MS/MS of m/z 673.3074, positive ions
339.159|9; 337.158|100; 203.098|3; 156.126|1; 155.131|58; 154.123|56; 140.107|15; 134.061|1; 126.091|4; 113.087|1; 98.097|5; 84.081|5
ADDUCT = [2M+H]+
FORMULA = C17H24N2O3S
FRAGMENTS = 337.158 C17H25N2O3S+; 154.123 C9H16NO+; 140.107 C8H14NO+
SMILES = N1(C(=O)C(C)S(=O)Cc2cccc(C(N)=O)c2)CCCCCC1
INSTRUMENT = Bruker timsTOF Pro 2
COLLISION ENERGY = stepped 20/40/60 eV
CCS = 252.5
